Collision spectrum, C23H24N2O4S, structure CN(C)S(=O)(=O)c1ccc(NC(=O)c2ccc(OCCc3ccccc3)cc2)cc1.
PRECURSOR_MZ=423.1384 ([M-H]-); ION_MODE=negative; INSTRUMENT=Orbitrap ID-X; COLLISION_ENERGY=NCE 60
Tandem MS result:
>30% | 209.0485 210.0562 314.1189 317.0603
5-30% | 41.9984 93.0347 122.0250 212.0355 224.0719 226.0512 284.1083 315.1268
